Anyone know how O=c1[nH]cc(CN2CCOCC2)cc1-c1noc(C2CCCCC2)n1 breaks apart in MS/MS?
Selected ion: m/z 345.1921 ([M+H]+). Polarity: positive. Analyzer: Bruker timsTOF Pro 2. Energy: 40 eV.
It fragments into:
[258.125, 100], [150.067, 3], [148.052, 28], [122.072, 3], [88.077, 11], [83.086, 34]
Ion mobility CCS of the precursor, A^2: 195.6
